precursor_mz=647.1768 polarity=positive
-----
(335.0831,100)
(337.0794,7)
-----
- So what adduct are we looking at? [2M+Na]+
- Neutral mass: 312.0932
- Which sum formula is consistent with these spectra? C17H16N2O2S
- Which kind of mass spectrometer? Bruker timsTOF Pro 2
- Collision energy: 40 eV
- CCS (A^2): 236.1
